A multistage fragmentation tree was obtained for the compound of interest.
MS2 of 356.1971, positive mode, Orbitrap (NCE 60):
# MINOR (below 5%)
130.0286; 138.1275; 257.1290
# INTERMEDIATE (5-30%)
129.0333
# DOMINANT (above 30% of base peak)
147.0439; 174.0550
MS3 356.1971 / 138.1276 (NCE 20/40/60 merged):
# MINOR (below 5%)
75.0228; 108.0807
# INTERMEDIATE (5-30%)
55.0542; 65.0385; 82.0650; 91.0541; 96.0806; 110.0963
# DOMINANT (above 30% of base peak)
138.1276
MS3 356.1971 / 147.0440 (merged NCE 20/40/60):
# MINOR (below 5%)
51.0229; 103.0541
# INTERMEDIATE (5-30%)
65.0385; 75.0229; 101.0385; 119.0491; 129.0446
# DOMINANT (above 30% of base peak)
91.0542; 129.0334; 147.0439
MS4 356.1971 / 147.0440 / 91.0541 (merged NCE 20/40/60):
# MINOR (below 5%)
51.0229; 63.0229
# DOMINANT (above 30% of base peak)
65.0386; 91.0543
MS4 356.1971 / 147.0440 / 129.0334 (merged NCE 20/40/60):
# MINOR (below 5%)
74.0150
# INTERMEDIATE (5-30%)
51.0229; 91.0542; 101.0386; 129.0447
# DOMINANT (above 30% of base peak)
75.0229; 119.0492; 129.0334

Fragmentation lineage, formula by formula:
C20H26N3O3+, minus C11H10N2O3 gives C9H16N+
ADDUCT	[M+H]+
FORMULA	C20H25N3O3
SMILES	O=C1c2ccccc2C(=O)N1CCN1CCCC(N2CCCCC2=O)C1
